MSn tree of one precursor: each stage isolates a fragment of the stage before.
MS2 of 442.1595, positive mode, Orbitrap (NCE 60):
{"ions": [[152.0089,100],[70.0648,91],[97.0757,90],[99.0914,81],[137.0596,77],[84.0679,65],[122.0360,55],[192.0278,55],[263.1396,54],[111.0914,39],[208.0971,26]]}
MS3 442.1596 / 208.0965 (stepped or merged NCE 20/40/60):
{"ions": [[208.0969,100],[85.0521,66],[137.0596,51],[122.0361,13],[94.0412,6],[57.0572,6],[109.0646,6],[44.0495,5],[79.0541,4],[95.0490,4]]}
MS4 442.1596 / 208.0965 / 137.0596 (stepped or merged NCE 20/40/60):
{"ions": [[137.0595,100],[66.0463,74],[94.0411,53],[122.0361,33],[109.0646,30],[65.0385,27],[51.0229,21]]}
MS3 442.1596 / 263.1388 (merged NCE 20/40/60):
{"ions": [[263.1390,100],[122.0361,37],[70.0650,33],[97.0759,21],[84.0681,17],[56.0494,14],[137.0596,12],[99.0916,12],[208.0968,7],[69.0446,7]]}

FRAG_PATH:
C23H25FN3O3S+, minus C12H11FN2S gives C11H14NO3+, minus C3H5NO gives C8H9O2+
C23H25FN3O3S+, minus C9H6FNS gives C14H19N2O3+
Adduct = [M+H]+
Formula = C23H24FN3O3S
Smiles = COc1ccccc1OCC(=O)N1CCN(Cc2nc(-c3ccc(F)cc3)cs2)CC1
